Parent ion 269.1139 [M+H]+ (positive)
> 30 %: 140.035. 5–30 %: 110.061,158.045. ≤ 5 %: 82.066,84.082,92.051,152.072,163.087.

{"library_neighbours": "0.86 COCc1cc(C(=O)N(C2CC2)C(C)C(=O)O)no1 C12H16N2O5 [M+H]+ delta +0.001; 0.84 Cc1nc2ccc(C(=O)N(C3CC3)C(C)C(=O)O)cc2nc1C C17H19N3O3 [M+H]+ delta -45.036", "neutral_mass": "268.1059", "formula": "C12H16N2O5", "fragments": "163.087 C9H11N2O+, 140.035 C6H6NO3+, 110.061 C6H8NO+, 84.082 C5H10N+", "diagnostic_ions": "84.082 = tetrahydropyridinium (piperidine type)", "smiles": "COCc1cc(C(=O)N2CCCCC2C(=O)O)no1", "instrument": "Bruker timsTOF Pro 2", "collision_energy": "40 eV", "ccs": "159.3"}
